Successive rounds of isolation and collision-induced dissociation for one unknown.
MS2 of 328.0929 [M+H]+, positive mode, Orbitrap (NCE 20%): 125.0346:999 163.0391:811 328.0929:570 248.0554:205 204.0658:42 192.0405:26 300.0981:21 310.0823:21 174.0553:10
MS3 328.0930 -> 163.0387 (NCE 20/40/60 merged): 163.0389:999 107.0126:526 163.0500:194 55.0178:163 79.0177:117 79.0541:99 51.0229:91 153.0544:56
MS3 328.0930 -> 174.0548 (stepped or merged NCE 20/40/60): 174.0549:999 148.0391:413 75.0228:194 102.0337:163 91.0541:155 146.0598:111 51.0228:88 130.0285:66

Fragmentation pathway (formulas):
C16H14N3O5+ -(C6H6N2O3)-> C10H8NO2+
{"formula": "C16H13N3O5", "smiles": "o1nc(C(=O)Nc2cc(C)on2)cc1-c1ccc2c(c1)OCCO2"}
